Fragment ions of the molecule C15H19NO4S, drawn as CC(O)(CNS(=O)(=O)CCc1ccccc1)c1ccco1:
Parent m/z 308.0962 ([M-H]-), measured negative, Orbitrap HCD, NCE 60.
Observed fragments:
M/Z	relative abundance
48.9748	0.07
61.9700	0.06
63.9619	0.75
67.0183	0.25
70.0292	0.43
72.0449	1.00
75.9856	0.21
79.9806	0.21
